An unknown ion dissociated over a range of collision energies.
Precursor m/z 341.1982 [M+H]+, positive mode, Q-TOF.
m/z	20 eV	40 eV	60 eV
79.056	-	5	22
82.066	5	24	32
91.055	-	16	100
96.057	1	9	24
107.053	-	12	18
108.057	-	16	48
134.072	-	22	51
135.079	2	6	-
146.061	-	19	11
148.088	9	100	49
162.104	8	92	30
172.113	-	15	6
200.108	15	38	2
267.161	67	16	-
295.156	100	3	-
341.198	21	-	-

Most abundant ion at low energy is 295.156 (C17H19N4O+); at high energy it is 91.055 (C7H7+).
formula	C19H24N4O2
smiles	c1cccc(C(OCC)C(=O)N2CCC(Nc3cccnn3)CC2)c1
